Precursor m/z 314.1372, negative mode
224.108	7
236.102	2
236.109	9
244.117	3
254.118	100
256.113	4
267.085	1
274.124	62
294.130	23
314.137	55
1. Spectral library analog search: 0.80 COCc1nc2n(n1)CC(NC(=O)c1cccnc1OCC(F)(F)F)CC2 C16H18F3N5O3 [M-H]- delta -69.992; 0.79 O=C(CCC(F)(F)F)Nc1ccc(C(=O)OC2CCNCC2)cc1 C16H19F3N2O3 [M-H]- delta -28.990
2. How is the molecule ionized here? [M-H]-
3. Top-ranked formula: C16H20F3NO2
4. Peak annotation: 294.130 C16H18F2NO2-; 274.124 C16H17FNO2-; 256.113 C16H15FNO-; 254.118 C16H16NO2-; 236.109 C13H15FNO2-
5. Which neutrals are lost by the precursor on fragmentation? FH (hydrogen fluoride) to 294.130
6. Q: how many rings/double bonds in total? 6
7. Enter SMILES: O=C(Nc1ccc(CCO)cc1)C1CCCCC1C(F)(F)F
8. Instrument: Bruker timsTOF Pro 2
9. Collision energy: 20 eV
10. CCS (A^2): 185.6
